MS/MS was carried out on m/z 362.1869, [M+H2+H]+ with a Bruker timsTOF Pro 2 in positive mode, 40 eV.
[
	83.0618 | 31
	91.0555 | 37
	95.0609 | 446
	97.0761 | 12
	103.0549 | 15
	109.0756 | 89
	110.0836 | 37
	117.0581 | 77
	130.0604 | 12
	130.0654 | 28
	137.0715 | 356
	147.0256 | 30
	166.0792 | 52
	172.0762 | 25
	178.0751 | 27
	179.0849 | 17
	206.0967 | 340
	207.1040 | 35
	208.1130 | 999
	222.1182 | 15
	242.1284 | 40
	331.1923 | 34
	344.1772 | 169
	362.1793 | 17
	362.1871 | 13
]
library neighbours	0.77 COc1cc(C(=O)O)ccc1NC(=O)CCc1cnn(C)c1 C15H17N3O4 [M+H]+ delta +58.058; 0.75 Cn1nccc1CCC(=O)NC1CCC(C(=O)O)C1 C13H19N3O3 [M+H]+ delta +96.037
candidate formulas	C19H22FN3O3 (-1.5 ppm), C15H18FN9O (+6.0 ppm), C15H26N3O5P (+8.3 ppm); 66 CHNOPSFCl formulas within 10 ppm
formula	C19H22FN3O3
fragments	208.1130 C12H15FNO+, 137.0715 C7H9N2O+, 95.0609 C5H7N2+
groups	amide; aniline nitrogen; benzene ring; furan; aryl fluoride
smiles	C(NC(=O)c1ccco1)(C(=O)N1CCN(C)c2ccc(F)cc21)C(C)C
